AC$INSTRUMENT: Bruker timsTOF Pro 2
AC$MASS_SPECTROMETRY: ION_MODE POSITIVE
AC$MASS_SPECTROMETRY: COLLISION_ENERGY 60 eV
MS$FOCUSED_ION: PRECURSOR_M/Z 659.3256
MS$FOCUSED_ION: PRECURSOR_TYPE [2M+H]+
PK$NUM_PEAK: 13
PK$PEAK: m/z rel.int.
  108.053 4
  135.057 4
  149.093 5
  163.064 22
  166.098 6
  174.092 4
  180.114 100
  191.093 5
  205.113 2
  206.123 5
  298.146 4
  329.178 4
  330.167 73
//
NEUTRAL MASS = 329.1600
FORMULA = C15H19N7O2
FRAGMENTS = 330.167 C15H20N7O2+, 180.114 C9H14N3O+, 166.098 C8H12N3O+
SMILES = COCc1nc(C)cc(N(C)Cc2nnc3c(=O)n(C)ccn23)n1
